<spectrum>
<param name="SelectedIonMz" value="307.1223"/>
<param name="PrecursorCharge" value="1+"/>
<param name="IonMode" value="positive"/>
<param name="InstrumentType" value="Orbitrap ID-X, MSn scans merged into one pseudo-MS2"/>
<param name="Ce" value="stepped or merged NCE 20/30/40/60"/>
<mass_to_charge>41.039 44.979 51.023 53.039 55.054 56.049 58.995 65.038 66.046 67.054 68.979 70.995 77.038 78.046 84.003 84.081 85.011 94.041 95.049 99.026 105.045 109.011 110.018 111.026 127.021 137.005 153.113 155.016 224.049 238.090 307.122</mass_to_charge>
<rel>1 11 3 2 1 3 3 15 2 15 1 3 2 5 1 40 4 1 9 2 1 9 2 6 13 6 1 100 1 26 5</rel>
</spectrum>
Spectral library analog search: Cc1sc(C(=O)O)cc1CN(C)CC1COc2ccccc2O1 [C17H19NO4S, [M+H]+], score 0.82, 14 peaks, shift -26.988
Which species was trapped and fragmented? [M+H]+
What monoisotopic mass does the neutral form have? 306.1150
Molecular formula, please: C14H18N4O2S
State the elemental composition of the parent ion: C14H19N4O2S+
Write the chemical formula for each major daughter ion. 238.090 C12H16NO2S+; 155.016 C7H7O2S+; 84.081 C5H10N+; 67.054 C5H7+; 65.038 C5H5+
Do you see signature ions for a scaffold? 84.081 = tetrahydropyridinium (piperidine type)
Compound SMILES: C(=O)(O)c1cc(CN2CCCC(n3cncn3)C2)c(C)s1
